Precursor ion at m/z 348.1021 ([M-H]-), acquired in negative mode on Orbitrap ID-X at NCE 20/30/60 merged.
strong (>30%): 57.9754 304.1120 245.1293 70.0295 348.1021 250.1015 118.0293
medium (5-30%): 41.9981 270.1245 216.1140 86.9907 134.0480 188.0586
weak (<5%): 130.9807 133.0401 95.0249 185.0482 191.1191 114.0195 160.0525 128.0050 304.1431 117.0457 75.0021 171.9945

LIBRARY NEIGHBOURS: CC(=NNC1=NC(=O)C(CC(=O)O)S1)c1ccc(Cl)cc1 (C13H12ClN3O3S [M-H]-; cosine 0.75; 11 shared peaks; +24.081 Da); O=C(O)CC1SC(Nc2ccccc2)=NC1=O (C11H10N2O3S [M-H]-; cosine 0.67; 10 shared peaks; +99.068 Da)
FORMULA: C16H19N3O4S
SMILES: CCCCOc1ccc(C=NNC2=NC(=O)C(CC(=O)O)S2)cc1
